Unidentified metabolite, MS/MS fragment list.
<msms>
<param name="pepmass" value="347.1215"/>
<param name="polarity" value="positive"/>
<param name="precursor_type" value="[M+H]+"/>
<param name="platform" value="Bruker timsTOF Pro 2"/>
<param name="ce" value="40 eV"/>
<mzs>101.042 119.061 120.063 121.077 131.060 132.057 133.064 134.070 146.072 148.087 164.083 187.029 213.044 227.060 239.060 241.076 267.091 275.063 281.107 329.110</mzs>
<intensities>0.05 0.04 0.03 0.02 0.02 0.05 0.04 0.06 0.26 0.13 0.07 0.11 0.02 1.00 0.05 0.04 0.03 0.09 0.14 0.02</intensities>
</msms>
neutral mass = 346.1133
precursor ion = C13H23N4O3S2+
fragments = 281.107 C12H17N4O2S+; 227.060 C8H11N4O2S+; 146.072 C8H8N3+
formula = C13H22N4O3S2
rdbe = 5
groups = alcohol, sulfonamide, thioether
smiles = CSCC(C)(O)CNc1ccc(S(=O)(=O)NCC2CC2)nn1
